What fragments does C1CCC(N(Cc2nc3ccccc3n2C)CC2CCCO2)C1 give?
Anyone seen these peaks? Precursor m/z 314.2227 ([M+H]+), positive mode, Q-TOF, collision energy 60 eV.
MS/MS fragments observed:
69.071 106
70.066 999
77.039 110
83.050 196
85.066 111
92.050 84
96.082 127
114.092 329
128.050 82
133.077 82
145.077 767
182.155 91
Collision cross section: 177.6
